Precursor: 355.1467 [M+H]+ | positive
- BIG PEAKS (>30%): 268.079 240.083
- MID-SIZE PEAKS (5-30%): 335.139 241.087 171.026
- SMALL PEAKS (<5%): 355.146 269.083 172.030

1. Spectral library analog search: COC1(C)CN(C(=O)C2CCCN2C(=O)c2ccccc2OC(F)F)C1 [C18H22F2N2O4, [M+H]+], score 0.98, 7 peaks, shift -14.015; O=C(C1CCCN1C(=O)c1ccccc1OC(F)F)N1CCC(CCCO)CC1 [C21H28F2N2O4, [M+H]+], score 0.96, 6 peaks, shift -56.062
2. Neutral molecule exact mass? 354.1391
3. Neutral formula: C17H20F2N2O4
4. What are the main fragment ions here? 268.079 C13H12F2NO3+; 240.083 C12H12F2NO2+; 171.026 C8H5F2O2+
5. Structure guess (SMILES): O=C(C1CCCN1C(=O)c1ccccc1OC(F)F)N1CC(CO)C1
6. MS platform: Bruker timsTOF Pro 2
7. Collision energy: 20 eV
8. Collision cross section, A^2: 176.9
